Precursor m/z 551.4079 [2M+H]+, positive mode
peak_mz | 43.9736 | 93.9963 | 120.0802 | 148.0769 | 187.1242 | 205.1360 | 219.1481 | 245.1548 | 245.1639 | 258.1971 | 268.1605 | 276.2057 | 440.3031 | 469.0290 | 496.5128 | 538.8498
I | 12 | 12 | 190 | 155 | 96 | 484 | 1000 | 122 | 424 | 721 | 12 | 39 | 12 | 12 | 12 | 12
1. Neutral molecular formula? C16H25N3O
2. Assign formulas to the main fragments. 258.1971 C16H24N3+; 245.1639 C15H21N2O+; 219.1481 C13H19N2O+; 148.0769 C9H10NO+; 120.0802 C8H10N+
3. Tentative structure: CC(C)c1cccc(C(=O)N2CC(C)N(C)C(C)C2)n1
4. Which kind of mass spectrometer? Bruker timsTOF Pro 2
5. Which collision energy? 60 eV
6. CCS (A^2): 234.3
